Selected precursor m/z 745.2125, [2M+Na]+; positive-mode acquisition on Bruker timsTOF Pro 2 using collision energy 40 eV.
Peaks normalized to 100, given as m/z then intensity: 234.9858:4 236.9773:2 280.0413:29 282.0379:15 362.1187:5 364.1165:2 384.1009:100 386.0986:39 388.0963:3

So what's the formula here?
C16H24ClNO4S
Can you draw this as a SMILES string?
C1CCCCC1N(CC)S(=O)(=O)c1cc(OC)c(Cl)cc1OC
